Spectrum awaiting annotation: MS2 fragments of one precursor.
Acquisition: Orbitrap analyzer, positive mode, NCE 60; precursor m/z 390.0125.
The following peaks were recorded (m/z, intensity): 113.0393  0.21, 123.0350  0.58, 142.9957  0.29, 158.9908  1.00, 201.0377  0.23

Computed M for [M+H]+: 390.0125 - 1.0073 = 389.0052
formula_candidates=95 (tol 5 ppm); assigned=C16H14Cl2FNO3S; error=-0.8 ppm; rdbe=9
Proposed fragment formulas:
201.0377 C9H10FO2S+, loss of C7H5Cl2NO
158.9908 C6H4FO2S+, loss of C10H11Cl2NO
142.9957 C6H4FOS+, loss of C10H11Cl2NO2
123.0350 C3H9NO2S+, loss of C13H6Cl2FO
Fragment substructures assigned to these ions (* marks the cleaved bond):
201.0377 *CCCS(=O)(=O)c1ccc(F)cc1
158.9908 *S(=O)(=O)c1ccc(F)cc1
Pretty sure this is O=C(CCCS(=O)(=O)c1ccc(F)cc1)Nc1cccc(Cl)c1Cl - formula checks out as C16H14Cl2FNO3S.
